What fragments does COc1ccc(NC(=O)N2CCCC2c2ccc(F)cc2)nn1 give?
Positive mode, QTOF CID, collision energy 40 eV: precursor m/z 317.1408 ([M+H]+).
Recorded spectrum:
98.0724:24[C4H8N3+] 109.0458:379[C7H6F+] 111.0438:293 123.0241:20 124.0544:34 126.0672:916 127.0660:59 129.0709:71 134.0536:48[C9H7F+] 147.0616:69[C10H8F+] 149.0770:999[C10H10F+] 152.0465:430[C6H6N3O2+] 164.0880:41[C10H11FN+] 192.0830:47[C11H11FNO+]
